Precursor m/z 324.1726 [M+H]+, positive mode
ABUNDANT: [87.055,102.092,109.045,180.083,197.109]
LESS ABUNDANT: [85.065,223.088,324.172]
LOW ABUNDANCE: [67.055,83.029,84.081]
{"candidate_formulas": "C16H22FN3O3 (+2.5 ppm), C11H23ClFN7O (+5.1 ppm), C14H30NO3PS (-9.5 ppm); 29 CHNOPSFCl formulas within 10 ppm", "formula": "C16H22FN3O3", "smiles": "O=C(Cc1ccc(F)cc1)NCCNC(=O)NCC1CCCO1", "name": "2-(4-fluorophenyl)-N-[2-({[(oxolan-2-yl)methyl]carbamoyl}amino)ethyl]acetamide", "instrument": "Bruker timsTOF Pro 2", "collision_energy": "20/40/60 eV combined", "ccs": "180.7"}
